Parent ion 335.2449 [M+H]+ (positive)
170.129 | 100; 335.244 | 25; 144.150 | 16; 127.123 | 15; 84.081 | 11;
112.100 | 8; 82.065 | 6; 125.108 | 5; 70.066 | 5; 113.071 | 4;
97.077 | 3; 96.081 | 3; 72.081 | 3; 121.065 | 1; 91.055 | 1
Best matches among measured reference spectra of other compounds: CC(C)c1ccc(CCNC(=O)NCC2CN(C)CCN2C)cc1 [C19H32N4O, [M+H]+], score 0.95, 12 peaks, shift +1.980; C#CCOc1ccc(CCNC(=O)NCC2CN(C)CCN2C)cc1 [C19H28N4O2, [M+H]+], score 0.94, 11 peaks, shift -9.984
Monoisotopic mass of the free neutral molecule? 334.2369
Possible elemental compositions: C15H31FN4O3 (-1.2 ppm), C18H30N4O2 (+2.2 ppm), C17H35ClN2O2 (-3.2 ppm), C18H38OS2 (+3.6 ppm); 13 CHNOPSFCl formulas within 10 ppm
Which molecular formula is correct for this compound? C18H30N4O2
Key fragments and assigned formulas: 170.129 C8H16N3O+; 144.150 C7H18N3+; 127.123 C7H15N2+
Identify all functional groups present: tertiary amine; urea; benzene ring; piperazine
Annotation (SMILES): Cc1cccc(OCC(C)NC(=O)NCC2CN(C)CCN2C)c1
Which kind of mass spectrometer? Bruker timsTOF Pro 2
Energy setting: stepped 20/40/60 eV
CCS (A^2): 182.0
